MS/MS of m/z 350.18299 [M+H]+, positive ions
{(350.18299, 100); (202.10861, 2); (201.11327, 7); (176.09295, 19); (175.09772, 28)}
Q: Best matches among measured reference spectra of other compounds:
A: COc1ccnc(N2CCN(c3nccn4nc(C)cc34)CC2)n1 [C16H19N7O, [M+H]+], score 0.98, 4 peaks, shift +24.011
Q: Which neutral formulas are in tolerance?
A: C13H24FN5O5 (-1.2 ppm), C17H19N9 (-1.8 ppm), C14H25F2N5OS (+2.7 ppm), C12H27F3N3O3P (+4.3 ppm); 17 CHNOPSFCl formulas within 5 ppm
Q: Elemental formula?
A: C17H19N9
Q: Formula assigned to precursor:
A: C17H20N9+
Q: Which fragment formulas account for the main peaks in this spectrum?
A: 201.11327 C11H13N4+; 176.09295 C8H10N5+; 175.09772 C9H11N4+
Q: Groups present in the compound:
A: piperazine, imidazole, pyrazole, pyrimidine
Q: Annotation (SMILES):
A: C1CN(c2nccn3nc(C)cc23)CCN1c1ncnc2c1ncn2C
Q: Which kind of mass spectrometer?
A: Orbitrap ID-X
Q: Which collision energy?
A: 20% (normalized)
